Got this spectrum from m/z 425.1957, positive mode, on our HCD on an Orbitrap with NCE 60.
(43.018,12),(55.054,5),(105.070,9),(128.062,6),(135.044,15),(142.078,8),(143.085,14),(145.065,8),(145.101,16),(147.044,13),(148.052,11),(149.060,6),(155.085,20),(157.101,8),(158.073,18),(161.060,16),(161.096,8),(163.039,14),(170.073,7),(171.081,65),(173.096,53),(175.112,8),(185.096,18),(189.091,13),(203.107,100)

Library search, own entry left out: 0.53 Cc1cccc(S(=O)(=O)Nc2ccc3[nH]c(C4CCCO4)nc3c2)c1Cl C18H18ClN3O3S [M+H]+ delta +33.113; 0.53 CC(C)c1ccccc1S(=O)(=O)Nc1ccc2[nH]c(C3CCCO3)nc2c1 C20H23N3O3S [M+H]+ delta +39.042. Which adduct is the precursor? [M+H]+. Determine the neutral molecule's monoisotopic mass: 424.1886. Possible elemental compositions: C25H28O6 (-0.4 ppm), C20H29ClN4O4 (+1.6 ppm), C20H37ClO3S2 (+2.7 ppm); 70 CHNOPSFCl formulas within 5 ppm. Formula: C25H28O6. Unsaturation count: 12. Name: Dihydromunduletone. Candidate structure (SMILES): COc1c(CC(=O)c2cc3c(cc2O)OC(C)(C)C(O)C3)ccc2c1C=CC(C)(C)O2.
